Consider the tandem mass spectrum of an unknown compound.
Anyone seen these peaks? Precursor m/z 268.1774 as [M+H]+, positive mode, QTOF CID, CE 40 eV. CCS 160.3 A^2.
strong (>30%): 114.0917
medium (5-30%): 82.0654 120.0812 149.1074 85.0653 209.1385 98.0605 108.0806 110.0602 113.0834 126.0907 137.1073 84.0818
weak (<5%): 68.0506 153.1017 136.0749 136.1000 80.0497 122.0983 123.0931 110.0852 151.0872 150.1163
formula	C12H21N5O2
name	2-(methoxymethyl)-N-methyl-1-[(1-methyl-1H-1,2,3-triazol-4-yl)methyl]pyrrolidine-2-carboxamide
smiles	CNC(=O)C1(COC)CCCN1Cc1cn(C)nn1
